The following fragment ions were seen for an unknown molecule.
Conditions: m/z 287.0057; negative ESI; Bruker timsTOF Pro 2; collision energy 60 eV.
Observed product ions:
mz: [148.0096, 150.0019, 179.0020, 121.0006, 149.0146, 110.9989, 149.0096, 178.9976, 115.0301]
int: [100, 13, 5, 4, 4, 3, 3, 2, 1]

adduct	[M-H]-
formula	C14H9ClN2OS
groups	amide; benzene ring; thiazole; aryl chloride
smiles	O=C(Nc1nc2ccccc2s1)c1ccc(Cl)cc1
